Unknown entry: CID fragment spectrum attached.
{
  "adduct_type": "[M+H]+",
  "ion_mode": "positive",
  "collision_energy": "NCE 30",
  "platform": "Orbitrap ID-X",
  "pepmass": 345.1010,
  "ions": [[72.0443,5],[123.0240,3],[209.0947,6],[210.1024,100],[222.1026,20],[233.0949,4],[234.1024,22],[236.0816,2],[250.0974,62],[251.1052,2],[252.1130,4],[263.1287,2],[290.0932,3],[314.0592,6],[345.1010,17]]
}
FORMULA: C16H16N4O3S
SMILES: CNS(=O)(=O)CC(=O)Nc1ccc(-n2ncc3ccccc32)cc1
